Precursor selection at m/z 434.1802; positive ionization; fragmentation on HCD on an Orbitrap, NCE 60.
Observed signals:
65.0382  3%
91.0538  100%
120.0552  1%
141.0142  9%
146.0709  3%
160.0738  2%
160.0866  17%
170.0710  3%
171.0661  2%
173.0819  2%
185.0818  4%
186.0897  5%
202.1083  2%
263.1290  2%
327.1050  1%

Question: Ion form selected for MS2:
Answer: [M+H]+
Question: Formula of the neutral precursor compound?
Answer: C24H21F2N5O
Question: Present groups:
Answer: amide; benzene ring; pyridine; pyrrolidine; aryl fluoride
Question: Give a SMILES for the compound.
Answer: O=C(c1cc(F)ccc1F)N1CCC2(C1)Nc1cccnc1N=C2NCc1ccccc1
